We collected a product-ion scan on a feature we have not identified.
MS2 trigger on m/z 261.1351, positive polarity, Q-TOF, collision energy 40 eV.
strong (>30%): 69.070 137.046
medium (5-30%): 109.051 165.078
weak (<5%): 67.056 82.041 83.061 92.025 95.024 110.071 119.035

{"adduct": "[M+H]+", "precursor_ion": "C13H17N4O2+", "fragments": "165.078 C7H9N4O+; 137.046 C5H5N4O+; 69.070 C5H9+; 67.056 C5H7+", "formula": "C13H16N4O2", "smiles": "CCOc1cnc(-c2noc(C3CCCC3)n2)cn1"}
